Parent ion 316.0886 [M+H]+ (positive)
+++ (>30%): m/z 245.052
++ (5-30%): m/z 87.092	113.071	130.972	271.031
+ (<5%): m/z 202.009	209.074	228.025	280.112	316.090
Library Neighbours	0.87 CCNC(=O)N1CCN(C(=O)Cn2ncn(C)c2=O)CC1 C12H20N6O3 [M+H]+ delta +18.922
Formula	C13H18ClN3O2S
Neutral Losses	C2H7N (dimethylamine or ethylamine) to 271.031
Name	4-[2-(5-chlorothiophen-2-yl)acetyl]-N-ethylpiperazine-1-carboxamide
Smiles	CCNC(=O)N1CCN(C(=O)Cc2ccc(Cl)s2)CC1
Instrument	Bruker timsTOF Pro 2
Collision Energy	20 eV
Ccs	165.2
